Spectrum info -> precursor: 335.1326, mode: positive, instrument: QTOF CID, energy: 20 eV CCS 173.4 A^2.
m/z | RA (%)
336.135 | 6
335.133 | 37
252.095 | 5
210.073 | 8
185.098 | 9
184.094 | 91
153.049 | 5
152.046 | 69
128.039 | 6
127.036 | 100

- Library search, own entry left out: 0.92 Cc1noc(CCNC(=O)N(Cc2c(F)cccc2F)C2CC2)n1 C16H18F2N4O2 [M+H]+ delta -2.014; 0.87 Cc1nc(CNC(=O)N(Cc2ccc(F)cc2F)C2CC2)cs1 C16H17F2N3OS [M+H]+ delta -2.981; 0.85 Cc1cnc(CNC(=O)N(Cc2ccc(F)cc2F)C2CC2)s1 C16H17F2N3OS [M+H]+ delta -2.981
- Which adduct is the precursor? [M+H]+
- Molecular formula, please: C16H16F2N4O2
- Calculated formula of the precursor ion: C16H17F2N4O2+
- Assigned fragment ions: 210.073 C11H10F2NO+; 184.094 C10H12F2N+; 152.046 C6H6N3O2+; 127.036 C7H5F2+
- Structure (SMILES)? Cn1ccnc(NC(=O)N(Cc2c(F)cccc2F)C2CC2)c1=O
